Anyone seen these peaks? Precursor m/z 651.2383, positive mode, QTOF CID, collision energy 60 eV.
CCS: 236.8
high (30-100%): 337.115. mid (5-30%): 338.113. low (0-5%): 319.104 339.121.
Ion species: [2M+Na]+. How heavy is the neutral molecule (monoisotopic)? 314.1242. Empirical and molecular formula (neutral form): C15H17F3N2O2. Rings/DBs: 7. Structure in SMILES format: O=C(CN1CCCCC1=O)Nc1cccc(CC(F)(F)F)c1.
